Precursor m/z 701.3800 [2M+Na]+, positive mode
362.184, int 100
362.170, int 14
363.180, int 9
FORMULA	C20H25N3O2
INSTRUMENT	Bruker timsTOF Pro 2
COLLISION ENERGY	40 eV
